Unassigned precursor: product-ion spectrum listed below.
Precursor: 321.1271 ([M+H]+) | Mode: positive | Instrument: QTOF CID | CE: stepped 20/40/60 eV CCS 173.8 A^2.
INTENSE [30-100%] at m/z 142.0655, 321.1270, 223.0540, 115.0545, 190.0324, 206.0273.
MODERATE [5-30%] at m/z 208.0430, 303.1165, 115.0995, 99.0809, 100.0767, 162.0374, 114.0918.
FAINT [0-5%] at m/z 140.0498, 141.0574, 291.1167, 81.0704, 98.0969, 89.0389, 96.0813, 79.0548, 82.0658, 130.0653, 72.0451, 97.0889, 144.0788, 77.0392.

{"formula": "C16H20N2O3S", "smiles": "Cc1cnc2c(S(=O)(=O)NC3CCOC3(C)C)cccc2c1", "name": "N-(2,2-dimethyloxolan-3-yl)-3-methylquinoline-8-sulfonamide"}
